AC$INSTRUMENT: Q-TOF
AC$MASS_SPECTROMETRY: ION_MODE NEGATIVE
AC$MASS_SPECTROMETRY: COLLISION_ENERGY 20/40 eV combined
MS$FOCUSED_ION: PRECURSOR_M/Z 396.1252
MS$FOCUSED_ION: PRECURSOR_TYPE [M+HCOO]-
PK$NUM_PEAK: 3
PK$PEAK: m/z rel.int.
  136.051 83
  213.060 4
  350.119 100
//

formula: C16H19ClFN5O
fragments: 350.119 C16H18ClFN5O-; 213.060 C10H11ClFN2-; 136.051 C6H6N3O-
smiles: C(=O)(NCc1cc(C)[nH]n1)N1CCN(c2ccc(F)cc2Cl)CC1
